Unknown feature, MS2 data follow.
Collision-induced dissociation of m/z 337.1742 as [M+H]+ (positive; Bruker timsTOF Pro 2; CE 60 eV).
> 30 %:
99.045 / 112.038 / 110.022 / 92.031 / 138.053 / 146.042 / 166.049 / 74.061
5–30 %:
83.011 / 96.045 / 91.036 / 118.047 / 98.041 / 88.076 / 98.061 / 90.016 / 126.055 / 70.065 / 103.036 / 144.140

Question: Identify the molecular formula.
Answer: C15H23F3N2O3
Question: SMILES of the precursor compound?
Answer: CC(C)(C)C1CN(C(=O)C2CC(=O)N(CC(F)(F)F)C2)CCO1
